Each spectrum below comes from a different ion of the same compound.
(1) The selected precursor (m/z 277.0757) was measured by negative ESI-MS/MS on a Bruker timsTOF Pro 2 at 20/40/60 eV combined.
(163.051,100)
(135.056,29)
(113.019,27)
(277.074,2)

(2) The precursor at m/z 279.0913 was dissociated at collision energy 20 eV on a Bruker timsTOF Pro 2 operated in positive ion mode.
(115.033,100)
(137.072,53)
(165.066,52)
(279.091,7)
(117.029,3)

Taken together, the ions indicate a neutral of 278.0830 from 277.0757 as [M-H]-, 278.0840 from 279.0913 as [M+H]+.
Determine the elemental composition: C12H14N4O2S. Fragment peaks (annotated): from the [M+H]+ precursor, 165.066 C8H9N2O2+; 137.072 C7H9N2O+; 115.033 C4H7N2S+. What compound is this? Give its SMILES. n1c(C)[nH]c(=O)c(CC(=O)Nc2ncc(C)s2)c1C. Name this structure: 2-(2,4-dimethyl-6-oxo-1,6-dihydropyrimidin-5-yl)-N-(5-methyl-1,3-thiazol-2-yl)acetamide.
